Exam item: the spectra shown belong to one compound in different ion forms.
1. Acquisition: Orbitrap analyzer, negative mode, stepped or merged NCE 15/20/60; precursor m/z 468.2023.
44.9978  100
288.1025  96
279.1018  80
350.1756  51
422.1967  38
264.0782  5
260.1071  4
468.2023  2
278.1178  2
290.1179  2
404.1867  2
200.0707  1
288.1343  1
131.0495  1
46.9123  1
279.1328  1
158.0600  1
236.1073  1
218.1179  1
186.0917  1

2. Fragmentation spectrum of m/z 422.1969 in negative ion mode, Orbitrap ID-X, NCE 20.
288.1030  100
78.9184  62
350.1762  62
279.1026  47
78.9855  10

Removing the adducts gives 423.2041 from 468.2023 as [M+HCOO]-, 423.2042 from 422.1969 as [M-H]-.
Formula: C25H29NO5
Fragments: from the [M-H]- precursor, 350.1762 C22H24NO3-; 288.1030 C19H14NO2-; 279.1026 C18H15O3-
Smiles: c1(C)cc(OC(C)C(=O)NCCCOC)c2c(C)c(Cc3ccccc3)c(=O)oc2c1
Name: 2-[(3-benzyl-4,7-dimethyl-2-oxo-2H-chromen-5-yl)oxy]-N-(3-methoxypropyl)propanamide
